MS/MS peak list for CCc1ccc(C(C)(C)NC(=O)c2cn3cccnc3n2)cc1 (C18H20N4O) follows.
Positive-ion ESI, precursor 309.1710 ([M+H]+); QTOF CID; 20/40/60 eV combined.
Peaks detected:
Mz 79.030 Int 6, Mz 91.055 Int 6, Mz 119.086 Int 15, Mz 120.056 Int 37, Mz 146.036 Int 24, Mz 147.117 Int 34, Mz 163.062 Int 100, Mz 309.172 Int 20
